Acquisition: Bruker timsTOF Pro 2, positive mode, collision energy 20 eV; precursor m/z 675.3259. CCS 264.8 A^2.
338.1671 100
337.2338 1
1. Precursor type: [2M+H]+
2. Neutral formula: C20H20FN3O
3. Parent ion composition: C40H41F2N6O2+
